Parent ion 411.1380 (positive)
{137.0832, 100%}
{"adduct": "[M+H]+", "candidate_formulas": "C19H23FN2O5S (-1.1 ppm), C10H25F2N6O5PS (-1.4 ppm), C22H22N2O4S (+1.7 ppm), C12H23FN8O3S2 (-2.8 ppm), C20H19FN6OS (-4.4 ppm); 97 CHNOPSFCl formulas within 5 ppm", "formula": "C22H22N2O4S", "fragments": "137.0832 C8H11NO+", "smiles": "COc1ccccc1N(C)S(=O)(=O)c1ccc(C(=O)NCc2ccccc2)cc1", "instrument": "Orbitrap ID-X", "collision_energy": "NCE 15%"}
